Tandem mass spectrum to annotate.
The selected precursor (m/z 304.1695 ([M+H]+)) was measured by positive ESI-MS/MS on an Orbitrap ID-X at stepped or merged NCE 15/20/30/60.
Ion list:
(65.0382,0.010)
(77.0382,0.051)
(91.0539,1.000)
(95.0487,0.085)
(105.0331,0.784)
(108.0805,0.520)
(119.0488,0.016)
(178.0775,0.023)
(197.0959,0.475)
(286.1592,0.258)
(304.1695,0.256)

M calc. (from [M+H]+): 304.1695 - 1.0073 = 303.1622 Da
We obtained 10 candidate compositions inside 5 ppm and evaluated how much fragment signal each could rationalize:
C21H21NO -0.3 ppm, 100%
C11H19F2N7O +1.0 ppm, 99%
C13H23ClFN5 -1.2 ppm, 64%
C13H25N3O3S +1.9 ppm, 75%
C18H22FNO2 -4.1 ppm, 99%
Fragment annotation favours C21H21NO, with a -0.3 ppm error and RDBE of 12.
Consistent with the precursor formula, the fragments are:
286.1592 C21H20N+, loss of water (H2O)
197.0959 C14H13O+, loss of C7H9N
108.0805 C7H10N+, loss of C14H12O
105.0331 C7H5O+, loss of C14H17N
91.0539 C7H7+, loss of C14H15NO; benzyl/tropylium
Assign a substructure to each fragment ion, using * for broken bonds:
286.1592 *C(c1ccccc1)C(NCc1ccccc1)c1ccccc1
197.0959 *C(c1ccccc1)C(O)c1ccccc1
108.0805 *NCc1ccccc1
105.0331 *C(O)c1ccccc1
The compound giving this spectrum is 2-(benzylamino)-1,2-diphenylethanol, C21H21NO, SMILES OC(c1ccccc1)C(NCc1ccccc1)c1ccccc1.
